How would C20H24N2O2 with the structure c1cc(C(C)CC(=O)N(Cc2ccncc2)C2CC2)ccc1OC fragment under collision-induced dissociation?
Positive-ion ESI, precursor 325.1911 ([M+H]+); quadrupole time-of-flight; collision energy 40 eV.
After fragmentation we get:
Abundant, > 30 %	93.0575 135.0811
Less abundant, 5–30 %	80.0496 92.0495 105.0701 106.0654 120.0810 132.0812 133.0769 148.1001 149.1080
Low abundance, ≤ 5 %	79.0414 79.0543 103.0542 107.0604 119.0606 120.0447 147.0925 325.1913
